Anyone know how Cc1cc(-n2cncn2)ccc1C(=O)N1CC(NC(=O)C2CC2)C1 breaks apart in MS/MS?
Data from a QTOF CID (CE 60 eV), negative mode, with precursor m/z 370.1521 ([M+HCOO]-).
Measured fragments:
masses = [227.0925,200.0840,158.0723,157.0638,132.0597,131.0608,130.0539,110.0611,108.0460,106.0660,84.0460,83.0504,68.0257]
heights = [0.034,0.049,1.000,0.192,0.032,0.851,0.470,0.144,0.025,0.030,0.365,0.175,0.380]
CCS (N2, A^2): 196.3
